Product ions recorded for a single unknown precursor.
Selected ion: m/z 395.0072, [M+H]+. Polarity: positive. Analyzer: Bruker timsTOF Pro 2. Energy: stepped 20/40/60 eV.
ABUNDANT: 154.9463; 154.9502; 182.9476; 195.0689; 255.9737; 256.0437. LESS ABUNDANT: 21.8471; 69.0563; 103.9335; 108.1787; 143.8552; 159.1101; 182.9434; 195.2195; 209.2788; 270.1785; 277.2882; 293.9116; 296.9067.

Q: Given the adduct [M+H]+, what is the neutral mass? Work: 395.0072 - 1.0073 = 393.9999 Da.
Elemental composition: C16H15BrN2O3S, +3.2 ppm, RDBE 10.
Sub-formulas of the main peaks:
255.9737 C13H7BrN+, loss of C3H9NO3S
195.0689 C13H9NO+, loss of C3H7BrNO2S
182.9434 C7H4BrO+, loss of C9H12N2O2S
154.9502 C6H4Br+, loss of C10H12N2O3S
Observed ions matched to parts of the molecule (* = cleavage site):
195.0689 *c1cccc(NC(=O)c2cccc(*)c2)c1
182.9434 *C(=O)c1cccc(Br)c1
154.9502 *c1cccc(Br)c1
Identified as O=C(Nc1cccc(S(=O)(=O)NC2CC2)c1)c1cccc(Br)c1 (molecular formula C16H15BrN2O3S).
